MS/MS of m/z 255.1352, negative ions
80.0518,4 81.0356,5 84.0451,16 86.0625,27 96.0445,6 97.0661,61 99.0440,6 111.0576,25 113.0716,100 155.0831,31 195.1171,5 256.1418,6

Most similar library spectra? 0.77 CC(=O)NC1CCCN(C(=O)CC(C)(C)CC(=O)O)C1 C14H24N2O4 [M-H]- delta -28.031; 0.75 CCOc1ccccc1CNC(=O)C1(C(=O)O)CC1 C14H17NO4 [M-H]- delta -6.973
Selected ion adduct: [M-H]-
What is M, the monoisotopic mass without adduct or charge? 256.1423
Candidate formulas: C12H20N2O4 (+0.7 ppm), C10H22F2N2OS (+1.5 ppm), C7H21ClN6O2 (+4.0 ppm), C11H23F2O2P (+8.2 ppm); 11 CHNOPSFCl formulas within 10 ppm
Proposed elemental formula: C12H20N2O4
Resolved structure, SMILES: CC1C(=O)NCCN1C(=O)CC(C)(C)CC(=O)O
Instrument: Bruker timsTOF Pro 2
CE: 40 eV
CCS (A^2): 160.0
